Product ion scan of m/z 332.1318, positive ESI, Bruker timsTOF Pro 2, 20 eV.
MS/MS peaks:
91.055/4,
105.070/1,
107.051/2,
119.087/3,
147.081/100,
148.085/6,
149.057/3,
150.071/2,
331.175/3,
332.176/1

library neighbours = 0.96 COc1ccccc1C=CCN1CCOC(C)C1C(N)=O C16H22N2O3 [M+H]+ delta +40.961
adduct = [M+H]+
candidate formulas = C18H21NO3S (+0.9 ppm), C10H20ClF2N5O3 (+6.8 ppm), C10H22FN3O6S (+9.6 ppm); 53 CHNOPSFCl formulas within 10 ppm
formula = C18H21NO3S
diagnostic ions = 91.055 = benzyl/tropylium
smiles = Cc1ccc(S(=O)(=O)NCC2CCOc3ccccc32)cc1C
name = N-[(3,4-dihydro-2H-1-benzopyran-4-yl)methyl]-3,4-dimethylbenzene-1-sulfonamide
